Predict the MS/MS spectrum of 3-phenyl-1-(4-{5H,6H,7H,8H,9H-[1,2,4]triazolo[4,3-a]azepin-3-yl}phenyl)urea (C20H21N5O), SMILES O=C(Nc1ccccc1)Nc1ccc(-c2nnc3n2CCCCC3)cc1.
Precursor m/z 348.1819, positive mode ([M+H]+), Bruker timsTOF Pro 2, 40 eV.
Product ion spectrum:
255.1249,1.00;
229.1455,0.09;
213.0781,0.08;
199.0619,0.05;
200.0693,0.04;
145.0404,0.02
Collision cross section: 193.8
